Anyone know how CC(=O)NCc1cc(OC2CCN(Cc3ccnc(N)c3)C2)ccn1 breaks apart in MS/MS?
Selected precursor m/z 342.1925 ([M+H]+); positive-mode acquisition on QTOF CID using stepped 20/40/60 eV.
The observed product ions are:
80.0503;33 [C5H6N+]  95.0610;3 [C5H7N2+]  107.0607;42 [C6H7N2+]  108.0447;4 [C6H6NO+]  125.0716;5 [C6H9N2O+]  132.0691;2 [C8H8N2+]  133.0762;4 [C8H9N2+]  145.0765;5 [C9H9N2+]  147.0919;4 [C9H11N2+]  167.0817;8 [C8H11N2O2+]  176.1188;100 [C10H14N3+]  342.1931;31 [C18H24N5O2+]
Collision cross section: 171.0
